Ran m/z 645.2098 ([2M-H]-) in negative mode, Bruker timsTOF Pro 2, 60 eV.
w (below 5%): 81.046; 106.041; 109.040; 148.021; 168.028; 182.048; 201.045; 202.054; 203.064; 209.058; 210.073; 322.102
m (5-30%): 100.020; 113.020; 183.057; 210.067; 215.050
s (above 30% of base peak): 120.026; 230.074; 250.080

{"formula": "C15H15F2N3O3", "smiles": "Cn1cc(C(=O)N(CCC(=O)O)Cc2cccc(F)c2F)cn1"}
